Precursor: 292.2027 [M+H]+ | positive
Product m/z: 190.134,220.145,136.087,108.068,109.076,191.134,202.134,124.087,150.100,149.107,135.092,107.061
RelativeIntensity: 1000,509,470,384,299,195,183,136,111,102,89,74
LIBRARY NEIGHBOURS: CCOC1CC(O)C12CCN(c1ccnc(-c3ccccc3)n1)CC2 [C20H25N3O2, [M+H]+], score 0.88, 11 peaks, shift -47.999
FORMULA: C16H25N3O2
FRAGMENTS: 220.145 C12H18N3O+; 190.134 C11H16N3+; 136.087 C7H10N3+; 109.076 C6H9N2+; 108.068 C6H8N2+
SMILES: CCOC1CC(O)C12CCN(c1cc(C)nc(C)n1)CC2
INSTRUMENT: Bruker timsTOF Pro 2
COLLISION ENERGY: 60 eV
CCS: 174.6
